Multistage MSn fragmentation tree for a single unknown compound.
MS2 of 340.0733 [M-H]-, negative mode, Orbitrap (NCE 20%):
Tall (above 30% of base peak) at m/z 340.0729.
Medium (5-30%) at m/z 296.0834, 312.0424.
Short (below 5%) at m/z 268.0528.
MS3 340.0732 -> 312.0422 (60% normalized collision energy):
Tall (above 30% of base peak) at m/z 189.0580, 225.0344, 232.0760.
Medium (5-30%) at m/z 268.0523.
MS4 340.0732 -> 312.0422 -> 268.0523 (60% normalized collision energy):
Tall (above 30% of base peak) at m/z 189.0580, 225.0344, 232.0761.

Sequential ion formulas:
C19H15ClNO3- -(C2H4)-> C17H11ClNO3- -(CO2)-> C16H11ClNO-
Suggest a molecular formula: C19H16ClNO3
Resolved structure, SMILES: O=C(O)c1c[nH]c2cc(Cl)c(-c3ccc(C4(O)CCC4)cc3)cc12
